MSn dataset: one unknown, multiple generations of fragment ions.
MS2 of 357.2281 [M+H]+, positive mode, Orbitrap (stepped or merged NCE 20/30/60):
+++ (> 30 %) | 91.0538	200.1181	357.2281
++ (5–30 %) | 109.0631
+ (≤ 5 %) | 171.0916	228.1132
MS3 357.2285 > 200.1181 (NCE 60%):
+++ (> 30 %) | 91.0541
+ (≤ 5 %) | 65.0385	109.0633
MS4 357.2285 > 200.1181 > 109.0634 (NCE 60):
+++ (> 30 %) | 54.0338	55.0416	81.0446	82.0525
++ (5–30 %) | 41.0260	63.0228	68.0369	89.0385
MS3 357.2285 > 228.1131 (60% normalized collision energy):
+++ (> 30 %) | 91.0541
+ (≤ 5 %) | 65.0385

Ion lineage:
C20H29N4O2+ -(C8H15NO2)-> C12H14N3+ -(C7H7)-> C5H7N3+
C20H29N4O2+ -(C7H15NO)-> C13H14N3O+
1. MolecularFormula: C20H28N4O2
2. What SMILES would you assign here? CC(NC(=O)C(N)Cc1cn(Cc2ccccc2)cn1)C1CCOCC1
